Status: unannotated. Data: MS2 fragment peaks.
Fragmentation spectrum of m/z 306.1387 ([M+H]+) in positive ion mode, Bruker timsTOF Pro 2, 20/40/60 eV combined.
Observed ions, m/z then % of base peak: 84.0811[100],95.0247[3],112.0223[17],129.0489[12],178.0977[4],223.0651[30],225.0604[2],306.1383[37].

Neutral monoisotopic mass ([M+H]+): 306.1387 - 1.0073 = 305.1314 Da
Accurate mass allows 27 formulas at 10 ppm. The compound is C14H19N5OS (+1.3 ppm, 8 rings plus double bonds).
Major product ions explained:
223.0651 C9H11N4OS+, loss of C5H9N
178.0977 C9H12N3O+, loss of C5H8N2S
129.0489 C5H9N2S+, loss of C9H11N3O
112.0223 C5H6NS+, loss of C9H14N4O
84.0811 C5H10N+, loss of C9H10N4OS; tetrahydropyridinium (piperidine type)
Which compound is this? 1-(piperidin-3-yl)-N-[2-(1,3-thiazol-2-yl)ethyl]-1H-pyrazole-3-carboxamide, C14H19N5OS, SMILES O=C(NCCc1nccs1)c1ccn(C2CCCNC2)n1.
